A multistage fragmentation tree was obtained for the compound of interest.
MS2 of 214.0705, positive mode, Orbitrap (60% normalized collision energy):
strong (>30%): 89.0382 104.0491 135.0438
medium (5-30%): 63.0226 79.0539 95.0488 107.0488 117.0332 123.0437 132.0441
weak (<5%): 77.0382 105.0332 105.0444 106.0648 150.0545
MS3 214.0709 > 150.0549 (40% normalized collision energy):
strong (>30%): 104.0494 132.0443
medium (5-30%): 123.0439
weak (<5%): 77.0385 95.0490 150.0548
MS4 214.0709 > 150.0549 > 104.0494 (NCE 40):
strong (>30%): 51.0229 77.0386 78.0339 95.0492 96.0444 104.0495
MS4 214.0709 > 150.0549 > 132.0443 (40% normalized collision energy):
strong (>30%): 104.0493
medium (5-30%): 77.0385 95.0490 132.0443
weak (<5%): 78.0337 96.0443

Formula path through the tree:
C9H12NO5+ -(CH4O3)-> C8H8NO2+ -(CH2O2)-> C7H6N+
C9H12NO5+ -(CH4O3)-> C8H8NO2+ -(H2O)-> C8H6NO+
adduct	[M+H]+
formula	C9H11NO5
smiles	C(=O)(O)C(N)C(O)c1ccc(O)c(O)c1
name	droxidopa
